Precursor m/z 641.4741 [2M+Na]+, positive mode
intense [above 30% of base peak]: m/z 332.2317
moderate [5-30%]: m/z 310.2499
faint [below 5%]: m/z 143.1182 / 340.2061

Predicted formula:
C17H31N3O2
Structure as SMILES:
C(=O)(CC)N1CCC(NC(=O)NC(C)CC2CCCCC2)C1
Instrument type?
Bruker timsTOF Pro 2
CE:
20 eV
Collision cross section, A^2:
258.2
